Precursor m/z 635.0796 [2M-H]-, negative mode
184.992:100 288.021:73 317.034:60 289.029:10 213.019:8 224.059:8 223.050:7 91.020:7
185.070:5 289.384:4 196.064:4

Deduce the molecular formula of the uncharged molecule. C13H10N4O4S. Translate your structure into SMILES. O=S(=O)(Nc1ccc2[nH]nnc2c1)c1ccc2c(c1)OCO2. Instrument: Bruker timsTOF Pro 2. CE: 60 eV. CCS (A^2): 276.0.
